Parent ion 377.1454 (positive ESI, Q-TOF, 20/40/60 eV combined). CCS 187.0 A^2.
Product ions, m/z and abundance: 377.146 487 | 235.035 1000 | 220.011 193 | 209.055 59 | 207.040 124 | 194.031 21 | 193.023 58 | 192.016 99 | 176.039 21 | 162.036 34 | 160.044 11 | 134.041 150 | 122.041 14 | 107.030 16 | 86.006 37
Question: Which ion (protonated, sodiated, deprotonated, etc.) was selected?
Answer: [M+H]+
Question: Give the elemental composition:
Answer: C18H21FN4O2S
Question: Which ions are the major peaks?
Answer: 235.035 C11H8FN2OS+; 209.055 C10H10FN2S+; 207.040 C10H8FN2S+; 193.023 C9H6FN2S+; 192.016 C9H5FN2S+
Question: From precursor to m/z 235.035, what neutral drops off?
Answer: C7H14N2O
Question: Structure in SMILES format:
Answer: CSc1ncc(C(=O)NC2CCN(C(C)=O)CC2)n1-c1ccc(F)cc1
Question: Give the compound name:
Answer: N-(1-acetylpiperidin-4-yl)-1-(4-fluorophenyl)-2-(methylsulfanyl)-1H-imidazole-5-carboxamide
